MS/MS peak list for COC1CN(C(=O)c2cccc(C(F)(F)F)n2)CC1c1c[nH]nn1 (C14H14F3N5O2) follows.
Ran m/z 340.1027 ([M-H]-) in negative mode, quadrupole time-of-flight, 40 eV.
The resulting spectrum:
DOMINANT [>30%]: m/z 308.0786 [C13H9F3N5O-], 252.0765, 146.0219 [C6H3F3N-], 126.0155 [C6H2F2N-]
INTERMEDIATE [5-30%]: m/z 253.0617 [C12H8F3N2O-], 133.0431, 118.0408 [C6H4N3-], 105.0461 [C6H5N2-]
Collision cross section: 175.5
